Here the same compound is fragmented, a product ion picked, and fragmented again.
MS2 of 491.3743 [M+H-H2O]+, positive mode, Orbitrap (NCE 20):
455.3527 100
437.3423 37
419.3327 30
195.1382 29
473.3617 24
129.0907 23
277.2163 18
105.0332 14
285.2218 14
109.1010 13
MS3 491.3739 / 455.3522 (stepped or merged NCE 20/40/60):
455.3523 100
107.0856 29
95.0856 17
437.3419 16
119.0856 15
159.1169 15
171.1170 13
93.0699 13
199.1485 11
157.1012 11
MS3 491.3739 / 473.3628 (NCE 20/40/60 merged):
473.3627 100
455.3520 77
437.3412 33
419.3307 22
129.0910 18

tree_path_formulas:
C30H51O5+, minus H4O2 gives C30H47O3+
C30H51O5+, minus H2O gives C30H49O4+
Neutral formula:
C30H52O6
Class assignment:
Lipids and lipid-like molecules > Prenol lipids > Triterpenoids
Classify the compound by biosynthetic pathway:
Terpenoids / Triterpenoids
Write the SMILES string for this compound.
CC(C)(O)C(O)CCC(CO)C1CCC2(C)C3=C(CC(O)C12C)C1(C)CC(O)C(O)C(C)(C)C1CC3
What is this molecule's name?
Fasciculol C
